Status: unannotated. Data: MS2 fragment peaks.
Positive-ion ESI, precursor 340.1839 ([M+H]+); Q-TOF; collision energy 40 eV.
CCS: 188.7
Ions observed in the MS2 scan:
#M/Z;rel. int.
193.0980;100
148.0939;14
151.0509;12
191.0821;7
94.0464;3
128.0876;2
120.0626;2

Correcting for [M+H]+, the parent compound comes out at 340.1839 - 1.0073 = 339.1766 Da.
10 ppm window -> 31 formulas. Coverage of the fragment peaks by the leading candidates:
C12H21N9O3 -0.3 ppm, 85%
C17H23F2N3O2 +2.3 ppm, 100%
C16H25N3O5 -8.2 ppm, 85%
C12H21F4N7 -8.4 ppm, 15%
C22H23F2N -9.5 ppm, 15%
Unlike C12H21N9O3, C17H23F2N3O2 can explain m/z 94.0464, namely as C3H6F2N+.
Taking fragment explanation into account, C17H23F2N3O2 ranks highest (+2.3 ppm; RDBE 7).
Proposed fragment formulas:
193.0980 C10H13N2O2+, loss of C7H11F2N
191.0821 C10H11N2O2+, loss of C7H13F2N
151.0509 C7H7N2O2+, loss of C10H17F2N
148.0939 C7H12F2N+, loss of C10H12N2O2
Substructure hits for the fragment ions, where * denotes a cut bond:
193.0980 *OC(=O)c1ccc(N2CCCC2)nc1
191.0821 *OC(=O)c1ccc(N2CCCC2)nc1
148.0939 *C1CCN(CC(F)F)CC1
We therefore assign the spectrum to C1CCN(c2ccc(C(=O)OC3CCN(CC(F)F)CC3)cn2)C1, a compound of formula C17H23F2N3O2.
